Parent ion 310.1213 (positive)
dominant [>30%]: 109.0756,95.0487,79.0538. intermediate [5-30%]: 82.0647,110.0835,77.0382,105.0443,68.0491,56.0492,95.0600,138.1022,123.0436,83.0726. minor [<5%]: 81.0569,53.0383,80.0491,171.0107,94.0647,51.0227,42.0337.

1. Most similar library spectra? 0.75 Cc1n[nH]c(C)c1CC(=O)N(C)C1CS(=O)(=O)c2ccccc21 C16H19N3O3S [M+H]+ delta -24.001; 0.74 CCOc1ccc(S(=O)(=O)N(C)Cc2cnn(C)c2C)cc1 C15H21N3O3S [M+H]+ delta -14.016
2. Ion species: [M+H]+
3. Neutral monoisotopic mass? 309.1147
4. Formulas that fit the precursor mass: C17H15F4N (-0.1 ppm), C12H21F2N3S2 (-1.5 ppm), C14H19N3O3S (-2.2 ppm), C14H16FN3O4 (+5.0 ppm); 18 CHNOPSFCl formulas within 5 ppm
5. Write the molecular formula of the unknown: C14H19N3O3S
6. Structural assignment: COc1ccccc1S(=O)(=O)N(C)Cc1cnn(C)c1C
7. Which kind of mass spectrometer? Orbitrap ID-X
8. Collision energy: NCE 60
